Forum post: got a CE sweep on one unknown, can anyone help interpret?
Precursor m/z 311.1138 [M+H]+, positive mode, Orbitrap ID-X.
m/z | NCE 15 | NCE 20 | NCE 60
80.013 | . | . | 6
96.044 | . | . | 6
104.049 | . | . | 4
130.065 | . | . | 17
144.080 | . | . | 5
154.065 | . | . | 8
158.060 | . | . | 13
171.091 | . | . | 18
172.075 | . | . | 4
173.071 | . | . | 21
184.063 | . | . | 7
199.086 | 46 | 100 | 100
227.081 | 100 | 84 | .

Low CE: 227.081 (C13H11N2O2+) most intense. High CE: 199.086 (C12H11N2O+) most intense.
Anyone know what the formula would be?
C16H14N4O3
Structure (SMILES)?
CC(C(=O)Nc1ccon1)n1nc(-c2ccccc2)ccc1=O
